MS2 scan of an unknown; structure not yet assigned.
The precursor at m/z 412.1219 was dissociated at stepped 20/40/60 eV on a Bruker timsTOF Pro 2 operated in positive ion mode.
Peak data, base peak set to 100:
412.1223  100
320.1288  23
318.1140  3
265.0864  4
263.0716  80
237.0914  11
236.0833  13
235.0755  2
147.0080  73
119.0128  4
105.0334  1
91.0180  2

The [M+H]+ assignment implies a neutral mass of 412.1219 - 1.0073 = 411.1146 Da.
Accurate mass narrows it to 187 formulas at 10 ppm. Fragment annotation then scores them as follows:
C12H17ClF3N9O2 +0.1 ppm, 100%
C21H19FN3O3P -0.4 ppm, 100%
C20H15F2N5O3 +0.8 ppm, 100%
C22H21NO5S +1.4 ppm, 100%
C17H16F3N5O4 -2.0 ppm, 100%
Coverage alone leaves C22H21NO5S and C20H15F2N5O3 tied. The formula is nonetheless C22H21NO5S (+1.4 ppm, RDBE 13).
Which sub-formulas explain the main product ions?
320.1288 C20H18NO3+, loss of C2H4O2S
318.1140 C20H16NO3+, loss of C2H6O2S
265.0864 C17H13O3+, loss of C5H9NO2S
263.0716 C17H11O3+, loss of C5H11NO2S
237.0914 C16H13O2+, loss of C6H9NO3S
236.0833 C16H12O2+, loss of C6H10NO3S
Fragmentation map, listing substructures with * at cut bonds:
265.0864 *C(=O)c1cccc2c(=O)c(C)c(-c3ccccc3)oc12
263.0716 *C(=O)c1cccc2c(=O)c(C)c(-c3ccccc3)oc12
237.0914 *c1cccc2c(=O)c(C)c(-c3ccccc3)oc12
236.0833 *c1cccc2c(=O)c(C)c(-c3ccccc3)oc12
The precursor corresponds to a C22H21NO5S species with structure Cc1c(-c2ccccc2)oc2c(C(=O)NCC3CCS(=O)(=O)C3)cccc2c1=O.
